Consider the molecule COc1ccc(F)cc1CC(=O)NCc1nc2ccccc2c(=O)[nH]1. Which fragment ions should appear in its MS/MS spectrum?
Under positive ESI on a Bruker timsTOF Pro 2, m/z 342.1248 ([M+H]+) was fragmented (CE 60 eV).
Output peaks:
x:109.045 rel_int:1.00 ann:C7H6F+
x:147.056 rel_int:0.39 ann:C8H7N2O+
x:132.045 rel_int:0.18 ann:C8H6NO+
x:83.029 rel_int:0.16 ann:C5H4F+
x:129.045 rel_int:0.15 ann:C8H5N2+
x:130.029 rel_int:0.13 ann:C8H4NO+
x:139.056 rel_int:0.10 ann:C8H8FO+
x:159.056 rel_int:0.06 ann:C9H7N2O+
x:111.060 rel_int:0.06 ann:C7H8F+
x:102.034 rel_int:0.05
x:120.045 rel_int:0.04
x:104.050 rel_int:0.03
x:91.054 rel_int:0.03 ann:C7H7+
x:77.038 rel_int:0.03 ann:C6H5+
x:92.050 rel_int:0.02
x:89.039 rel_int:0.02 ann:C7H5+
x:176.083 rel_int:0.02
CCS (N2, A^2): 178.7
